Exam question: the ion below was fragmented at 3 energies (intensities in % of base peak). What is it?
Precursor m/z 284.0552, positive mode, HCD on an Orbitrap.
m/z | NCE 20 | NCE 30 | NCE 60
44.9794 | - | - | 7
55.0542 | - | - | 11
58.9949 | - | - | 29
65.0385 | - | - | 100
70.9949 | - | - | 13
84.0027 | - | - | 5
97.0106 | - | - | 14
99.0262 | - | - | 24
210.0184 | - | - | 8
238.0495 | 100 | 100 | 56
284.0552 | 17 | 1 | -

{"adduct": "[M+H]+", "fragments": "238.0495 C12H10F2NS+, 55.0542 C4H7+", "formula": "C13H11F2NO2S", "smiles": "CC(C)(C(=O)O)c1csc(-c2cc(F)ccc2F)n1", "name": "2-[2-(2,5-difluorophenyl)-1,3-thiazol-4-yl]-2-methylpropanoic acid"}
